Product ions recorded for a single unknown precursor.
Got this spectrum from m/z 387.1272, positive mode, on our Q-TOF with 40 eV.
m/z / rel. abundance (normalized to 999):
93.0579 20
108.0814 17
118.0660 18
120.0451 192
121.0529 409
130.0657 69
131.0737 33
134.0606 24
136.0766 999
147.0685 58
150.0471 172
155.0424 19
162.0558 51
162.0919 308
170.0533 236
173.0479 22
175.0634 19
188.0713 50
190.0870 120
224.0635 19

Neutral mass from [M+H]+: 387.1272 - 1.0073 = 386.1199 Da.
Formula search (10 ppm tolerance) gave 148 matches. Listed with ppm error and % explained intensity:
C14H14N10O4 -0.1 ppm, 100%
C12H16F2N10OS +0.5 ppm, 100%
C16H17F3N4O4 -0.7 ppm, 100%
C19H16F2N4O3 +2.3 ppm, 100%
C17H18F4N4S +2.8 ppm, 100%
Coverage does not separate C19H16F2N4O3 from C14H14N10O4; the formula is C19H16F2N4O3 (+2.3 ppm, RDBE 13).
Working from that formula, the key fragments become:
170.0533 C7H6F2N3+, loss of C12H11NO3
162.0919 C10H12NO+, loss of C9H5F2N3O2
Structure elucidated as COc1ccccc1N1CC(c2nc(-c3ccc(C(F)F)nc3)no2)CC1=O; its formula is C19H16F2N4O3.
